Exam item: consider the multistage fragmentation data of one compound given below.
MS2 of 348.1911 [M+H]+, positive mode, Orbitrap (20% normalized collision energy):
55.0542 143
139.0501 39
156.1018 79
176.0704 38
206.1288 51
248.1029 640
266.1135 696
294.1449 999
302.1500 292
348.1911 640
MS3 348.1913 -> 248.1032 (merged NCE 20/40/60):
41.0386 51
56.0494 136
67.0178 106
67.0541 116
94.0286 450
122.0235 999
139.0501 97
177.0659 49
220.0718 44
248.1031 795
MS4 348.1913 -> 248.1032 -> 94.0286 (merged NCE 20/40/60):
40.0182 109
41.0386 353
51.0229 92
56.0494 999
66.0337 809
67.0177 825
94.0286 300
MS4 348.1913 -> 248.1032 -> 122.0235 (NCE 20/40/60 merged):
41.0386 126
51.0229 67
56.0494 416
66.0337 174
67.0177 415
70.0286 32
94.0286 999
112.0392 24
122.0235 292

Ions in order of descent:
C18H26N3O4+ -(C6H12O)-> C12H14N3O3+ -(C7H10N2O2)-> C5H4NO+
C18H26N3O4+ -(C6H12O)-> C12H14N3O3+ -(C6H10N2O)-> C6H4NO2+
Composition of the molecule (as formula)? C18H25N3O4. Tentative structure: CCOC(=O)N1CCC(NC(=O)c2ccnc(OCC3CC3)c2)CC1.
